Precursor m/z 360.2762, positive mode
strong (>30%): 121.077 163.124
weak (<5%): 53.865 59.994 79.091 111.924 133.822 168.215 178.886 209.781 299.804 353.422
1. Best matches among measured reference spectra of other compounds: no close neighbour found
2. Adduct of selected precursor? [M+H]+
3. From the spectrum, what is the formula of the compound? C20H33N5O
4. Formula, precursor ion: C20H34N5O+
5. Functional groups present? amide; tertiary amine; pyridine; piperazine
6. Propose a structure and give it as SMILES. c1cc(N(C)C(C)C)ncc1CN1CCN(C(C)C(=O)NC2CC2)CC1
7. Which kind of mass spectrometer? Bruker timsTOF Pro 2
8. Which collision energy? 40 eV
9. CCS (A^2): 254.1
